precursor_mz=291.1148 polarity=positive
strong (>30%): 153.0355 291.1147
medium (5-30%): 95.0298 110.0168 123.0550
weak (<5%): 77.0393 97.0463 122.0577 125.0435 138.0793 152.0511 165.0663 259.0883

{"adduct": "[M+H]+", "neutral_mass": "290.1067", "formula": "C15H15FN2O3", "fragments": "259.0883 C14H12FN2O2+, 153.0355 C8H6FO2+, 123.0550 C6H7N2O+, 110.0168 C6H3FO+, 95.0298 C6H4F+", "smiles": "COc1ccc(C(=O)Nc2ccc(OC)nc2C)c(F)c1", "instrument": "Bruker timsTOF Pro 2", "collision_energy": "20/40/60 eV combined"}
